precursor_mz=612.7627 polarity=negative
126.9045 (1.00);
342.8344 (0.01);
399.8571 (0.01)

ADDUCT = [M-H]-
FORMULA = C11H9I3N2O4
FRAGMENTS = 126.9045 I-
RDBE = 7
CLASS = Benzene and substituted derivatives / Benzoic acids and derivatives
GROUPS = carboxylic acid, amide, benzene ring
SMILES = CC(=O)Nc1c(I)c(C(=O)O)c(I)c(C(=O)NC)c1I
NAME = iotalamic acid
INSTRUMENT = Orbitrap ID-X
COLLISION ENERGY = merged NCE 20/30/60
